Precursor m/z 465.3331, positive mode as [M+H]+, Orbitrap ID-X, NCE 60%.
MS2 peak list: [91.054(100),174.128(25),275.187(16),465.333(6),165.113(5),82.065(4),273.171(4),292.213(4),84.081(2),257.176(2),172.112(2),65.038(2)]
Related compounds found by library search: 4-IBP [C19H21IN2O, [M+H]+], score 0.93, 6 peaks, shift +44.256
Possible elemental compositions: C27H40N6O (-1.2 ppm), C19H42ClFN10 (-1.8 ppm), C24H46F2N2O2S (+2.2 ppm), C24H41FN6O2 (-3.6 ppm); 24 CHNOPSFCl formulas within 5 ppm
Candidate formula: C27H40N6O
Note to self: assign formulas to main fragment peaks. 275.187 C15H23N4O+, 174.128 C12H16N+, 165.113 C8H13N4+, 91.054 C7H7+, 82.065 C5H8N+
Which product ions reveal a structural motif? 91.054 = benzyl/tropylium; 84.081 = tetrahydropyridinium (piperidine type)
Structure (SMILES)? CCCNc1cc(N2CCC(CCC(=O)NC3CCN(Cc4ccccc4)CC3)CC2)ncn1
